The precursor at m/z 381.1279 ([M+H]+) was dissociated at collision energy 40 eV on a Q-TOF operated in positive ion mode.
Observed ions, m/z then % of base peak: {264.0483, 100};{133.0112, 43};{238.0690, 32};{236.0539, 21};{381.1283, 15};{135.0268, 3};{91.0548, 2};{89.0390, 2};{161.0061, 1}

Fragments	264.0483 C16H10NOS+; 238.0690 C15H12NS+; 236.0539 C15H10NS+
Formula	C21H20N2O3S
Smiles	c1cccc(-c2nc(-c3ccccc3)sc2C(=O)NCC2COCCO2)c1
